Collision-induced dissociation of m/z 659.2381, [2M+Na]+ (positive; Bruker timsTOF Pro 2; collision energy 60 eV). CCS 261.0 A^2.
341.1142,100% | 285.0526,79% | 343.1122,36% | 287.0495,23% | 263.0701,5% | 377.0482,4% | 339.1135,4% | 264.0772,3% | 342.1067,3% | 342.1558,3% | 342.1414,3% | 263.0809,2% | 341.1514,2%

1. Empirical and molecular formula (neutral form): C16H19ClN4O
2. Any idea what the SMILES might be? Clc1ccc2c(c1)CC(C)N2C(=O)c1ncn(C(C)(C)C)n1
3. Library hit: 1-(1-tert-butyl-1H-1,2,4-triazole-3-carbonyl)-5-chloro-2-methyl-2,3-dihydro-1H-indole
